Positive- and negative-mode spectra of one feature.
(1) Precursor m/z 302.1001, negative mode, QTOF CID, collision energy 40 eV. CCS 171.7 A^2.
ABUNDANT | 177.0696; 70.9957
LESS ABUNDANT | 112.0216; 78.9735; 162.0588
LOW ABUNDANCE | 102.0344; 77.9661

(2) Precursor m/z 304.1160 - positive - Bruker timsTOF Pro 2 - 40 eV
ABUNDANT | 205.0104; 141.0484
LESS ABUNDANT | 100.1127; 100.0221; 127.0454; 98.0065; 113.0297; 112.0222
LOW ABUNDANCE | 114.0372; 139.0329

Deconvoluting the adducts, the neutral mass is 303.1074 from 302.1001 as [M-H]-; 303.1087 from 304.1160 as [M+H]+.
What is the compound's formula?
C12H21N3O2S2
Major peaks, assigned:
from the [M-H]- precursor, 177.0696 C6H13N2O2S-; 162.0588 C6H12NO2S-; 112.0216 C5H6NS-; 78.9735 HNO2S-
In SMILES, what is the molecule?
Cc1nc(C)c(CNS(=O)(=O)N2CCC(C)CC2)s1
